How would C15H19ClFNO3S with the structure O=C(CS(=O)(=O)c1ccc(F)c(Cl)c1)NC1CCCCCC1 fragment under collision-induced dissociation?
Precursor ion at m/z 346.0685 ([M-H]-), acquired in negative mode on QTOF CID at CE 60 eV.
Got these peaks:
# INTENSE (above 30% of base peak)
78.985 [CH3O2S-]
# MODERATE (5-30%)
109.008; 144.983; 154.124 [C9H16NO-]
CCS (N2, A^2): 180.3
